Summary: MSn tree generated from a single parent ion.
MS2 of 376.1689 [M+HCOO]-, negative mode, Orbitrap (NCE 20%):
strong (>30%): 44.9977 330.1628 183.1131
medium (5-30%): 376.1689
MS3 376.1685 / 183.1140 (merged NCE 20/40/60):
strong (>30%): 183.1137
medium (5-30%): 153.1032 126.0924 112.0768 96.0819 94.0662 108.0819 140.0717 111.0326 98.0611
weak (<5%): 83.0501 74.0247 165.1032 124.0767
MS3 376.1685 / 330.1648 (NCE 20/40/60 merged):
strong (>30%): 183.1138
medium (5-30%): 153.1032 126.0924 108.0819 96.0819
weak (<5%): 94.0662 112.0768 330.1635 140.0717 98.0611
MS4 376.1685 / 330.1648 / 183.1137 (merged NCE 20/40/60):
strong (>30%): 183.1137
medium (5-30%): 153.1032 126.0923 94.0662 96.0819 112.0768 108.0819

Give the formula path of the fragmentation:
C16H24F2N3O5-, minus C7H9F2NO3 gives C9H15N2O2-
C16H24F2N3O5-, minus CH2O2 gives C15H22F2N3O3-, minus C6H7F2NO gives C9H15N2O2-
formula: C15H23F2N3O3
smiles: CNC(=O)C12CCOCC1CN(C(=O)NC1CCC(F)(F)C1)C2
